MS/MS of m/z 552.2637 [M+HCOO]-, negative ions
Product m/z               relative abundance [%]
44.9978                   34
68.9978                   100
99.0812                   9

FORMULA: C27H41NO6S
NAME: Epothilone B
SMILES: CC(=Cc1csc(C)n1)C1CC2OC2(C)CCCC(C)C(O)C(C)C(=O)C(C)(C)C(O)CC(=O)O1
MAIN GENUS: Sorangium
INSTRUMENT: Orbitrap ID-X
COLLISION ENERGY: NCE 60%
